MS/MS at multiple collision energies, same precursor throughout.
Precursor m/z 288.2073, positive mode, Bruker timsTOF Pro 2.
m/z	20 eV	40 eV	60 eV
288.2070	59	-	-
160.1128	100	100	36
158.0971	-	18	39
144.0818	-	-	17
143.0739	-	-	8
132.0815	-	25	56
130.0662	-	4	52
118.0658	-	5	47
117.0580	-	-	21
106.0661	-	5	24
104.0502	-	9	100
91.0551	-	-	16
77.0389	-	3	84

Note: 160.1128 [C11H14N+] is the top peak at low CE, replaced by 104.0502 [C7H6N+] once the energy is high.
1. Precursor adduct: [M+H]+
2. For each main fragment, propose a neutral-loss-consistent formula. 160.1128 C11H14N+, 158.0971 C11H12N+, 144.0818 C10H10N+, 132.0815 C9H10N+, 130.0662 C9H8N+, 118.0658 C8H8N+, 117.0580 C8H7N+, 106.0661 C7H8N+
3. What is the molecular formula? C17H25N3O
4. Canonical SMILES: N(CC1CCCN1c1ccccc1)C1C(=O)NCC1(C)C
